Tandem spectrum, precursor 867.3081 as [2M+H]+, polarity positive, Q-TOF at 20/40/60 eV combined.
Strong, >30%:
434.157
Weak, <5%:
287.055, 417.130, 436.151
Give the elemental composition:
C21H27N3O3S2
